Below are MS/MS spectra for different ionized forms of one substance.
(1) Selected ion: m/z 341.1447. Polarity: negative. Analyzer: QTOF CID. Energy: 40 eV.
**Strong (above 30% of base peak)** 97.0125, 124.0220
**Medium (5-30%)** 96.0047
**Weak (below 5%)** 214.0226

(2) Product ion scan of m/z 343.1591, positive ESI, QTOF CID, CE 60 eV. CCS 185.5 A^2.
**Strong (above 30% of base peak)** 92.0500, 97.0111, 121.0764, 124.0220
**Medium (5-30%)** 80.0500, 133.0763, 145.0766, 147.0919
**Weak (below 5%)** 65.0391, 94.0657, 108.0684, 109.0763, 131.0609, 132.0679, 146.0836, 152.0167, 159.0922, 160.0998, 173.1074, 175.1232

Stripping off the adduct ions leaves 342.1520 from 341.1447 as [M-H]-, 342.1518 from 343.1591 as [M+H]+.
Which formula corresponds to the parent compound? C18H22N4OS. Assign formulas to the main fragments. from the [M-H]- precursor, 124.0220 C6H6NS-, 96.0047 C5H4S-. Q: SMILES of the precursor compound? Cc1ccc(N2CCC(NC(=O)c3scnc3C3CC3)CC2)nc1. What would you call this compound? 4-cyclopropyl-N-[1-(5-methylpyridin-2-yl)piperidin-4-yl]-1,3-thiazole-5-carboxamide.
